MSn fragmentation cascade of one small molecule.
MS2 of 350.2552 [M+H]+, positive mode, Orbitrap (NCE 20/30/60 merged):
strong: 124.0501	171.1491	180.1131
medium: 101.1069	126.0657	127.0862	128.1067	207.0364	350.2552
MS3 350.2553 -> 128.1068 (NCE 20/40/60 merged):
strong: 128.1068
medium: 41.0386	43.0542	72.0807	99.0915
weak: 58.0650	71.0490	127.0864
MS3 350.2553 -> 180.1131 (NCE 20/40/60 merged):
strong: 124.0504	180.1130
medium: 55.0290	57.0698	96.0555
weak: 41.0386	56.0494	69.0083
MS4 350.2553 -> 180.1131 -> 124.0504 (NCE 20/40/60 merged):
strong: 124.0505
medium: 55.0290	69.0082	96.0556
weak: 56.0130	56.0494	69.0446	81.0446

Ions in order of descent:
C18H32N5O2+ -(C11H18N4O)-> C7H14NO+
C18H32N5O2+ -(C9H18N2O)-> C9H14N3O+ -(C4H8)-> C5H6N3O+
Question: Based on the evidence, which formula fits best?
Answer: C18H31N5O2
Question: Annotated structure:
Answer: CCC(C)n1nc(NC(=O)N2CCCN(C(=O)C(C)C)CC2)cc1C
